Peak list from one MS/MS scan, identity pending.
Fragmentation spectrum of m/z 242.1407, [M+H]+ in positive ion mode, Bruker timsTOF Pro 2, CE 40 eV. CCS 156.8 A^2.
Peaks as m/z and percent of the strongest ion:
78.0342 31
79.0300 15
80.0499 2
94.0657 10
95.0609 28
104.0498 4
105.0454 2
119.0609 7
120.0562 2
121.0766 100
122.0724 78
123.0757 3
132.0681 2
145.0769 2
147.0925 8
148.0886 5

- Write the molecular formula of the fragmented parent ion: C13H16N5+
- What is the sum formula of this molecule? C13H15N5
- Which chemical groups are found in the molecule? aniline nitrogen; pyridine; piperazine
- What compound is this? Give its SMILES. c1ccc(N2CCN(c3cnccn3)CC2)nc1
- Identify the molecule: 2-[4-(pyridin-2-yl)piperazin-1-yl]pyrazine
